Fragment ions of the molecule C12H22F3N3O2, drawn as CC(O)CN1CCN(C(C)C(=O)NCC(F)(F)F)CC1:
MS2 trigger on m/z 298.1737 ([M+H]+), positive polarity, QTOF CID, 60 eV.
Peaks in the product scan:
97.0771 : 100% C5H9N2+
84.0820 : 33% C5H10N+
112.1003 : 33% C6H12N2+
111.0926 : 26% C6H11N2+
114.0922 : 18% C6H12NO+
99.0925 : 14% C5H11N2+
142.1108 : 8% C7H14N2O+
96.0817 : 7% C6H10N+
